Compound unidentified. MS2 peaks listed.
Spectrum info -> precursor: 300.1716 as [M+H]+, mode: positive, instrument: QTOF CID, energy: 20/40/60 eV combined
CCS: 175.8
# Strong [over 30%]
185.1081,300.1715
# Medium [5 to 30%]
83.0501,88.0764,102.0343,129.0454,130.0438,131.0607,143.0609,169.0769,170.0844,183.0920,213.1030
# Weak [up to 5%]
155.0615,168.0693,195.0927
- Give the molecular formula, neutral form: C17H21N3O2
- Structural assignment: CC1CN(c2ccc(C#N)cc2)CC1C(=O)N1CCOCC1
